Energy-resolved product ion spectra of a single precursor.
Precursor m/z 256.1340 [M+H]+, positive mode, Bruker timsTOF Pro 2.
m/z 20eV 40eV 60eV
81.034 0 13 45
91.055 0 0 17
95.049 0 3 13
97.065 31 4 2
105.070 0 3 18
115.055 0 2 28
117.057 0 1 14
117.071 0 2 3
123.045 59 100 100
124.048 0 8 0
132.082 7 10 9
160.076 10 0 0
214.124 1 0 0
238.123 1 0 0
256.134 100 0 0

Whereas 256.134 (C16H18NO2+) is the most intense fragment under gentle conditions, 123.045 (C7H7O2+) prevails under harsh ones.
Top-ranked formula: C16H17NO2. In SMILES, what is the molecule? C1CCc2cc(NC(=O)c3cc(C)oc3C)ccc21.
